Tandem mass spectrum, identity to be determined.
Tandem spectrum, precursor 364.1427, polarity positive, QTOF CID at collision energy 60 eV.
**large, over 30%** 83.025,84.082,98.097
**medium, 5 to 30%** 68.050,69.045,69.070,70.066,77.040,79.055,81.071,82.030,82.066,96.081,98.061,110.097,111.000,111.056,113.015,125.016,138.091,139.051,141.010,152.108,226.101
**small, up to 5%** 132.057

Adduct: [M+H]+
Neutral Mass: 363.1350
Precursor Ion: C18H23ClN3O3+
Fragments: 98.097 C6H12N+; 84.082 C5H10N+; 83.025 C3H3N2O+
Diagnostic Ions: 84.082 = tetrahydropyridinium (piperidine type); 77.040 = phenyl
Formula: C18H22ClN3O3
Rdbe: 9
Groups: amide, benzene ring, piperidine, aryl chloride
Smiles: Cc1noc(CCC(=O)N2CCCC(COc3ccccc3Cl)C2)n1
